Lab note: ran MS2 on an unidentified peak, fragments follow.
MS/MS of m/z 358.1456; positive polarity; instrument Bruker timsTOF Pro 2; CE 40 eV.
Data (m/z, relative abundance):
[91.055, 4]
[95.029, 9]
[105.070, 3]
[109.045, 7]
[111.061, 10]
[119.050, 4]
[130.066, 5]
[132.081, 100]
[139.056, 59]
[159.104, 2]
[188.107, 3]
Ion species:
[M+H]+
Neutral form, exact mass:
357.1376
Precursor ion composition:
C20H21FNO4+
List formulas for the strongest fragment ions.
139.056 C8H8FO+, 111.061 C7H8F+, 95.029 C6H4F+
Fingerprint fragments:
109.045 = fluorobenzyl, 91.055 = benzyl/tropylium
Suggest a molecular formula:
C20H20FNO4
Assigned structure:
COC(=O)C1c2ccccc2CCN1C(=O)C(C)Oc1cccc(F)c1
